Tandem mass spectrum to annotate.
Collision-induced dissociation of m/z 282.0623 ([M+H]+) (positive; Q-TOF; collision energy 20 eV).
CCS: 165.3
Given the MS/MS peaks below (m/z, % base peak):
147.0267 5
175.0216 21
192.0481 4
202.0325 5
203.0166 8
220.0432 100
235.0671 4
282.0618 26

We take [M+H]+, so the intact neutral weighs 282.0623 - 1.0073 = 281.0550 Da.
38 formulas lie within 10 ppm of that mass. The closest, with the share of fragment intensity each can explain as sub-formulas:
C11H9F2N5S +1.2 ppm, 100%
C7H14F3NO5S +1.9 ppm, 100%
C13H15NO2S2 +2.1 ppm, 100%
C8H7F4N5O2 +5.1 ppm, 100%
C7H11F4NO6 +9.9 ppm, 100%
Equally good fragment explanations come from C13H15NO2S2 and C11H9F2N5S. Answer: C13H15NO2S2, with +2.1 ppm error and RDBE 7.
Fragment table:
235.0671 C12H13NO2S+, loss of CH3S
220.0432 C11H10NO2S+, loss of C2H6S
203.0166 C11H7O2S+, loss of C2H9NS
202.0325 C11H8NOS+, loss of C2H8OS
192.0481 C10H10NOS+, loss of C3H6OS
175.0216 C10H7OS+, loss of C3H9NOS
The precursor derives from (3-methoxy-4-{3-[(methylsulfanyl)methyl]phenyl}-1,2-thiazol-5-yl)methanol (C13H15NO2S2), SMILES COc1nsc(CO)c1-c1cccc(CSC)c1.
